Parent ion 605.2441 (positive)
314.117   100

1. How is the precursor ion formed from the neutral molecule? [2M+H]+
2. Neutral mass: 302.1179
3. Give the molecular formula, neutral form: C15H15FN4O2
4. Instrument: Bruker timsTOF Pro 2
5. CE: 40 eV
6. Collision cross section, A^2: 232.6
